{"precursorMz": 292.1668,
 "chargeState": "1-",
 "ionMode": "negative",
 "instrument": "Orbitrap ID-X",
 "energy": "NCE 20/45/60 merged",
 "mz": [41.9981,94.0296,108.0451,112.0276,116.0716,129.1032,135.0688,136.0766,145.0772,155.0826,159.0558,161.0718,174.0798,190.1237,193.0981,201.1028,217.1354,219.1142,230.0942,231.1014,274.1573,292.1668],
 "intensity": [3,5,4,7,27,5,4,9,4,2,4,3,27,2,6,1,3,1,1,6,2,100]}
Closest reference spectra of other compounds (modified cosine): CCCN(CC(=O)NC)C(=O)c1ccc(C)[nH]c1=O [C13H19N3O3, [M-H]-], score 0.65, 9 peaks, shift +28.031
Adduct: [M-H]-
Neutral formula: C15H23N3O3
Identify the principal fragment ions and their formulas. 193.0981 C10H13N2O2-; 174.0798 C10H10N2O-; 136.0766 C8H10NO-; 135.0688 C8H9NO-; 129.1032 C6H13N2O-; 112.0276 C4H4N2O2-; 108.0451 C6H6NO-; 94.0296 C5H4NO-
2D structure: CNC(=O)C(NC(=O)c1ccc(C(C)C)[nH]c1=O)C(C)C
